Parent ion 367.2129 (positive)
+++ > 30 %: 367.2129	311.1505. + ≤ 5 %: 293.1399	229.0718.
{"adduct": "[M+H]+", "candidate_formulas": "C21H26N4O2 (+0.1 ppm), C12H28FN8O2P (-0.2 ppm), C13H28ClFN8O (-0.7 ppm), C13H30N6O4S (+1.9 ppm), C15H32Cl2N6 (-2.5 ppm); 22 CHNOPSFCl formulas within 5 ppm", "formula": "C21H26N4O2", "groups": "ester; benzene ring", "smiles": "CCC(C)OC(=O)c1c(N)n(C2CCCCC2)c2nc3ccccc3nc12", "instrument": "Orbitrap ID-X", "collision_energy": "NCE 20"}
